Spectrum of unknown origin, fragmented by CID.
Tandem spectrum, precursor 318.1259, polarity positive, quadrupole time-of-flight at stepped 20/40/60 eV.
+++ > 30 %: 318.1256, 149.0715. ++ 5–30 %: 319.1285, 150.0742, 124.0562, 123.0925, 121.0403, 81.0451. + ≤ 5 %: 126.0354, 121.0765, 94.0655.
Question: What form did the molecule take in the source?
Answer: [M+H]+
Question: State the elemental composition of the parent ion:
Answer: C16H17FN3O3+
Question: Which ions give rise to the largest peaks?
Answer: 124.0562 C7H7FN+; 121.0765 C7H9N2+; 81.0451 C4H5N2+
Question: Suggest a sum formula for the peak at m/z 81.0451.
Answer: C4H5N2+
Question: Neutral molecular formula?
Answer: C16H16FN3O3
Question: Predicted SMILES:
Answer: n1cc(C(=O)Nc2ccc(CC(=O)O)c(F)c2)c2n1CCCC2
Question: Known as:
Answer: 2-(2-fluoro-4-{4H,5H,6H,7H-pyrazolo[1,5-a]pyridine-3-amido}phenyl)acetic acid
